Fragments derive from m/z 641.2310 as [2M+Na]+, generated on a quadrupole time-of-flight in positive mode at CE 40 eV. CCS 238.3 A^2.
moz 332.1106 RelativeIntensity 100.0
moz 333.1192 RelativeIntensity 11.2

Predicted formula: C15H19NO6. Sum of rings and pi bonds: 7.
